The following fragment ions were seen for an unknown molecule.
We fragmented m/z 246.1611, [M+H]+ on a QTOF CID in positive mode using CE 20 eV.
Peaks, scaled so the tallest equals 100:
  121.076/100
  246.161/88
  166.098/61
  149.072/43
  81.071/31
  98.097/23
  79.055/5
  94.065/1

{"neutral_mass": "245.1528", "precursor_ion": "C14H20N3O+", "formula": "C14H19N3O", "rdbe": "7", "groups": "amide, pyrazole", "name": "N-{bicyclo[3.1.0]hexan-3-yl}-4,5,6,7-tetrahydro-1H-indazole-6-carboxamide", "smiles": "N(C(=O)C1CCc2cn[nH]c2C1)C1CC2CC2C1"}
